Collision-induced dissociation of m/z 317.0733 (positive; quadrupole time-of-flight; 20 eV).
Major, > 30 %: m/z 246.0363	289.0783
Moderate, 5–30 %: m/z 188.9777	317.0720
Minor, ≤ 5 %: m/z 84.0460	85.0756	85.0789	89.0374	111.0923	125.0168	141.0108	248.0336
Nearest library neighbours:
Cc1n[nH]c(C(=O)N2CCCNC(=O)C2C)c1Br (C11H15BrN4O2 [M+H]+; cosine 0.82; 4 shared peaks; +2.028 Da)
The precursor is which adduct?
[M+H]+
What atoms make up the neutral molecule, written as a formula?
C13H17ClN2O3S
Compound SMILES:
Cc1cccc(Cl)c1S(=O)(=O)N1CCCNC(=O)C1C
What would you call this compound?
4-(2-chloro-6-methylbenzenesulfonyl)-3-methyl-1,4-diazepan-2-one
